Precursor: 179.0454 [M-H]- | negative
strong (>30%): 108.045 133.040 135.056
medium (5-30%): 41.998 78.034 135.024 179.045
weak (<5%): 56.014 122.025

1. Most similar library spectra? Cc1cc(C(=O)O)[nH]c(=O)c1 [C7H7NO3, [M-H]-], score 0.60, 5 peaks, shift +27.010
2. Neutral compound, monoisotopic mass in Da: 180.0535
3. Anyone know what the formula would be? C8H8N2O3
4. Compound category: Carboxylic acids and derivatives / Amino acids, peptides, and analogues
5. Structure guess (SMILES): O=C(O)CNC(=O)c1cccnc1
6. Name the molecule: Nicotinuric acid
7. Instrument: Orbitrap ID-X
8. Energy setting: 30% (normalized)
